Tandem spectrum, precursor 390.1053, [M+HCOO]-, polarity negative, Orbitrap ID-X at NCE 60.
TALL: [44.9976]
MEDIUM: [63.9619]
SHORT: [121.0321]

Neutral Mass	345.1069
Candidate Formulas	C13H17F2N5O2S (0.0 ppm), C13H23ClF2NO3P (-0.3 ppm), C15H23NO4S2 (+0.7 ppm), C17H25Cl2NS (-4.0 ppm), C14H18F2N3O3P (+5.0 ppm); 35 CHNOPSFCl formulas within 5 ppm
Formula	C15H23NO4S2
Fragments	63.9619 O2S-
Smiles	Cc1cccc(CS(=O)(=O)N2CC(S(=O)(=O)CC(C)C)C2)c1
